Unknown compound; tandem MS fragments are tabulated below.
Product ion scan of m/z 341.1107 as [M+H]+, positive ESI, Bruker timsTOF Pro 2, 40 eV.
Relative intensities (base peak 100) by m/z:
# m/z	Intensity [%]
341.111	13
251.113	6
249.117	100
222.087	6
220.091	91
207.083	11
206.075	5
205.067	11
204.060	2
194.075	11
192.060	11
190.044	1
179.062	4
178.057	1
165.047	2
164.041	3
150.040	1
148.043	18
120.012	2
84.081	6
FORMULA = C14H20N4O2S2
SMILES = c1(CC)cc2c(N(C)CCN3CCCS3(=O)=O)ncnc2s1
NAME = 2-[2-({6-ethylthieno[2,3-d]pyrimidin-4-yl}(methyl)amino)ethyl]-1lambda6,2-thiazolidine-1,1-dione
